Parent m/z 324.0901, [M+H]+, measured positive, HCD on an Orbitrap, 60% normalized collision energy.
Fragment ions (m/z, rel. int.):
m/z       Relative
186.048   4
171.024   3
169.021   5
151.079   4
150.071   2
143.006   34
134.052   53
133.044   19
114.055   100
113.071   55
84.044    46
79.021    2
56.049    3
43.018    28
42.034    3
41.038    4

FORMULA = C15H15ClFN3O2
SMILES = Cc1cc(CNC(=O)NC2CC2c2ccc(Cl)c(F)c2)no1
